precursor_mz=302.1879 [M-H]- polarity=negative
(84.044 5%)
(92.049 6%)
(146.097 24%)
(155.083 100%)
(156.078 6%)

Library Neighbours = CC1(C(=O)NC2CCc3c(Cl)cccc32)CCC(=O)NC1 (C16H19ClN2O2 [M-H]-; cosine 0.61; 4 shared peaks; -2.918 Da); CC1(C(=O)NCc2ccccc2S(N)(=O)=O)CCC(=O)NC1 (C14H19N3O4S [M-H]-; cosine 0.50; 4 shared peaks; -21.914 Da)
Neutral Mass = 303.1947
Formula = C17H25N3O2
Fragments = 156.078 C6H10N3O2-, 155.083 C7H11N2O2-, 146.097 C10H12N-, 92.049 C6H6N-, 84.044 C4H6NO-
Smiles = CCNC(=O)CNC(=O)CCN1c2ccccc2CCC1C
Name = N-[(ethylcarbamoyl)methyl]-3-(2-methyl-1,2,3,4-tetrahydroquinolin-1-yl)propanamide
Instrument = Bruker timsTOF Pro 2
Collision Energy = 20/40/60 eV combined
Ccs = 178.3
